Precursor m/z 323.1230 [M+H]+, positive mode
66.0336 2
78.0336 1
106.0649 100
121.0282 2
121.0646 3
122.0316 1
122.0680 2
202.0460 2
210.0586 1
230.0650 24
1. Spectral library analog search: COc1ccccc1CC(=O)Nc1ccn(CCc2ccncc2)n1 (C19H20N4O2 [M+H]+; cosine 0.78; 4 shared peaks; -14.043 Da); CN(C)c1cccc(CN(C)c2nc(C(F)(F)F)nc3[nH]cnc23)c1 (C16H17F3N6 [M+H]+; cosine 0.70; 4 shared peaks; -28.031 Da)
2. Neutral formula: C14H13F3N6
3. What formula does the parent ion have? C14H14F3N6+
4. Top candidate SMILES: CN(CCc1ccncc1)c1ccc2nnc(C(F)(F)F)n2n1
5. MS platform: Orbitrap ID-X
6. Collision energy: NCE 60%
